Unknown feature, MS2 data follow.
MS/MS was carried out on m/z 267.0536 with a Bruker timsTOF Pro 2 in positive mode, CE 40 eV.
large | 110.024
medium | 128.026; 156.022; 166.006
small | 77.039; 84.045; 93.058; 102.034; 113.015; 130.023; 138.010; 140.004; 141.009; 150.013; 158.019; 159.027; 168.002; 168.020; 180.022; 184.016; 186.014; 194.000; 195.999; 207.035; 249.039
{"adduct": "[M+H]+", "formula": "C12H11ClN2O3", "groups": "amide, phenol, benzene ring, aryl chloride", "smiles": "Cc1cc(C(=O)Nc2cc(Cl)cc(C)c2O)no1", "name": "N-(5-chloro-2-hydroxy-3-methylphenyl)-5-methyl-1,2-oxazole-3-carboxamide"}
